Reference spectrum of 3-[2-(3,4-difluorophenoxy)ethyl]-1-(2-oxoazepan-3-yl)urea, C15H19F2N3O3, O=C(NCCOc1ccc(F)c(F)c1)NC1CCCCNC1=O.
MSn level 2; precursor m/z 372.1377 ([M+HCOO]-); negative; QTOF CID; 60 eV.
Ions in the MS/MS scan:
| m/z | rel. int. |
|---|---|
| 89.003 | 17 |
| 110.015 | 3 |
| 129.015 | 100 |
Ion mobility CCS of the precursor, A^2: 187.6
